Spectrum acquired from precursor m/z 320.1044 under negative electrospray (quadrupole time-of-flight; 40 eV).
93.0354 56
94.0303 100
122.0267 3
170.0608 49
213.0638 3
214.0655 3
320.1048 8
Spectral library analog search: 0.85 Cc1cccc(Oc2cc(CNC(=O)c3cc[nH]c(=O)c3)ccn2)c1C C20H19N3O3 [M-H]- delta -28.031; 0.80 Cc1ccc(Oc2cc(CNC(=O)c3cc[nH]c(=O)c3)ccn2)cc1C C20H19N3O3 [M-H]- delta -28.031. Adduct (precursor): [M-H]-. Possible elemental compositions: C18H15N3O3 (+1.0 ppm), C12H16N7O2P (+4.3 ppm), C8H21FN3O7P (+4.9 ppm); 52 CHNOPSFCl formulas within 10 ppm. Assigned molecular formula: C18H15N3O3. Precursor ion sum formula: C18H14N3O3-. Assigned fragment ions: 170.0608 C11H8NO-, 122.0267 C6H4NO2-, 94.0303 C5H4NO-, 93.0354 C6H5O-. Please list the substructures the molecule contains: amide; benzene ring; pyridine. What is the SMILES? O=C(NCc1ccnc(Oc2ccccc2)c1)c1cc[nH]c(=O)c1.
